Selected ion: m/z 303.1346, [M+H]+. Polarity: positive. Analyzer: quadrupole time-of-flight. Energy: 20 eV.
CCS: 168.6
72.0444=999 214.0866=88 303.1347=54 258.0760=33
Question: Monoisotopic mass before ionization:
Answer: 302.1267
Question: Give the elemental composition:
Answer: C16H18N2O4
Question: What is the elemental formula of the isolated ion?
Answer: C16H19N2O4+
Question: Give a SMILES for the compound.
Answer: CN(C)C(=O)Oc1cc2ccccc2cc1OC(=O)N(C)C
